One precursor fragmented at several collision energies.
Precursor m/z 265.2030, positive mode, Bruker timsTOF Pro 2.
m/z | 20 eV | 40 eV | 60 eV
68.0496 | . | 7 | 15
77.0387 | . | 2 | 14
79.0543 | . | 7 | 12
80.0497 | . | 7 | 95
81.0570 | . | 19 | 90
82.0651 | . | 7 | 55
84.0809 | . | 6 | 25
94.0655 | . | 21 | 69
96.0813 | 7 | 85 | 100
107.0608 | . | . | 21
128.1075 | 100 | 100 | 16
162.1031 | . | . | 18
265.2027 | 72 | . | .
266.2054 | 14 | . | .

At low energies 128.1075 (C7H14NO+) dominates the spectrum; 96.0813 (C6H10N+) does so at high energies.
{"adduct": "[M+H]+", "fragments": "162.1031 C9H12N3+, 128.1075 C7H14NO+, 107.0608 C6H7N2+, 96.0813 C6H10N+, 94.0655 C6H8N+, 84.0809 C5H10N+, 82.0651 C5H8N+, 81.0570 C5H7N+", "formula": "C14H24N4O", "smiles": "COC1CC(CN(C)c2nc(C)cc(C)n2)N(C)C1", "name": "N-{[(2S,4S)-4-methoxy-1-methylpyrrolidin-2-yl]methyl}-N,4,6-trimethylpyrimidin-2-amine"}
